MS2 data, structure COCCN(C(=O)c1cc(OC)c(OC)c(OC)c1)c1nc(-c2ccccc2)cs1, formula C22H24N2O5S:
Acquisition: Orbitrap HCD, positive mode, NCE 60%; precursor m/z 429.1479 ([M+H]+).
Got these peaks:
# m/z (Th),Height,annotation
79.054,13,C6H7+
81.034,7,
81.070,7,
95.049,9,
109.065,9,C7H9O+
122.036,8,C7H6O2+
124.052,16,C7H8O2+
139.076,27,C8H11O2+
152.047,38,C8H8O3+
167.071,10,C9H11O3+
185.081,16,
195.066,100,C10H11O4+
